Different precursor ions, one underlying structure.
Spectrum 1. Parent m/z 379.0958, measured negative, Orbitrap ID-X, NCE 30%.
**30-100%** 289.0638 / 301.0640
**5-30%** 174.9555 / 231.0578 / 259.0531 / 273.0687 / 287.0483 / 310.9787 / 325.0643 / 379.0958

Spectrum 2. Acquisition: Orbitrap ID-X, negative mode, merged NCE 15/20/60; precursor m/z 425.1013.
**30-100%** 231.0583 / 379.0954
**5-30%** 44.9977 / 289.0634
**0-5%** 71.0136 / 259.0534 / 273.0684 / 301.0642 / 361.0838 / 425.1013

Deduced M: 380.1031 from 379.0958 as [M-H]-, 380.1031 from 425.1013 as [M+HCOO]-.
From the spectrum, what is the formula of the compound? C19H21ClO6. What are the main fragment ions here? from the [M-H]- precursor, 301.0640 C17H14ClO3-, 289.0638 C16H14ClO3-, 287.0483 C16H12ClO3-, 259.0531 C15H12ClO2-, 231.0578 C14H12ClO-. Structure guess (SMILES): O1C(CO)C(O)C(O)C(O)C1c1ccc(Cl)c(Cc2ccc(O)cc2)c1.
